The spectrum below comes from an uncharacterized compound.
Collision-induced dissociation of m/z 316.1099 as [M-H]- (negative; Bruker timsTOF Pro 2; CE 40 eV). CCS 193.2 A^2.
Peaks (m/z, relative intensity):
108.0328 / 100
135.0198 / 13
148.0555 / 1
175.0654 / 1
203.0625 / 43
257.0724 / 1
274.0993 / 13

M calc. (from [M-H]-): 316.1099 + 1.0073 = 317.1172 Da
formula_candidates=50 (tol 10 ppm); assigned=C16H16FN3O3; error=-1.2 ppm; rdbe=10
Peak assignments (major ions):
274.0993 C14H13FN3O2-, loss of ketene (C2H2O)
203.0625 C11H8FN2O-, loss of C5H7NO2
135.0198 C6H3N2O2-, loss of C10H12FNO
108.0328 C5H4N2O-, loss of C11H11FNO2
Answer: C16H16FN3O3, CC(=O)NC(C)C(=O)Nc1ccc(Oc2ccc(F)cc2)cn1
